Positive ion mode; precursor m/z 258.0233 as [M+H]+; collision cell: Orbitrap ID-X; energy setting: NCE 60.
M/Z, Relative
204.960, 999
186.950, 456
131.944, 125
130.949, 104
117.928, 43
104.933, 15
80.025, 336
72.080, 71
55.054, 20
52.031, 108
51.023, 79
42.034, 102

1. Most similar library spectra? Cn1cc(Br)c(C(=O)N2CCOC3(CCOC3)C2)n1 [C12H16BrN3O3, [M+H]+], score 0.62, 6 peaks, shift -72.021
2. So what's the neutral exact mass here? 257.0164
3. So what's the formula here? C9H12BrN3O
4. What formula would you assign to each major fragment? 186.950 C5H4BrN2O+, 72.080 C4H10N+, 52.031 C4H4+, 51.023 C4H3+, 42.034 C2H4N+
5. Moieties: amide, pyrazole, aryl bromide
6. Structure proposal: Cc1[nH]nc(C(=O)N2CC(C)C2)c1Br
